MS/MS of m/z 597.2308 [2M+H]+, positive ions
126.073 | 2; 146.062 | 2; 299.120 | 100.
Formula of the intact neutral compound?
C17H15FN2O2
Candidate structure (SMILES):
CN(C(=O)C1CC(=O)Nc2ccccc21)c1ccccc1F
MS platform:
Bruker timsTOF Pro 2
CE:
20 eV
Collision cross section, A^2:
231.3
